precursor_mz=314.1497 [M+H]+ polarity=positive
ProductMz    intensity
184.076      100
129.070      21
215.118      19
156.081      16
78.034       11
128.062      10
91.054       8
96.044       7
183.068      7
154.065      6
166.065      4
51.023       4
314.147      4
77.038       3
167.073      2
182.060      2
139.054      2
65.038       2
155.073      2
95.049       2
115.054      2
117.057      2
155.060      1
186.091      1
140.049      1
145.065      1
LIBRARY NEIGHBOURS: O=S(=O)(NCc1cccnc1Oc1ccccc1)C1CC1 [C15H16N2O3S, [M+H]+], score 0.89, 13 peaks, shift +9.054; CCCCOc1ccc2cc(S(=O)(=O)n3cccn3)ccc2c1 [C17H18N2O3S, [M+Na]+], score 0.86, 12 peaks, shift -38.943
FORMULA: C17H19N3O3
FRAGMENTS: 215.118 C13H15N2O+, 184.076 C12H10NO+, 156.081 C11H10N+, 96.044 C5H6NO+, 78.034 C5H4N+
NAME: 2-ACETAMIDO-N-METHYL-N-[(2-PHENOXYPYRIDIN-3-YL)METHYL]ACETAMIDE
SMILES: c1cccc(Oc2ncccc2CN(C)C(=O)CNC(C)=O)c1
INSTRUMENT: Orbitrap ID-X, MSn scans merged into one pseudo-MS2
COLLISION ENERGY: merged NCE 15/20/40/60
